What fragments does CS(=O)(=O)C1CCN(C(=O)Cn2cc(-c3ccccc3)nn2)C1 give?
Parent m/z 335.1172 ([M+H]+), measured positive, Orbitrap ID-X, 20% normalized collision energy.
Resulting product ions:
mz,intensity,formula
68.049,19,C4H6N+
69.057,11,C4H7N+
70.065,9,C4H8N+
111.068,11,C6H9NO+
112.076,8,C6H10NO+
126.055,12,
128.071,18,
130.065,55,
148.043,5,C5H10NO2S+
150.058,25,C5H12NO2S+
162.058,26,C6H12NO2S+
190.053,100,C7H12NO3S+
191.061,22,
200.131,7,
307.111,13,
335.117,31,C15H19N4O3S+
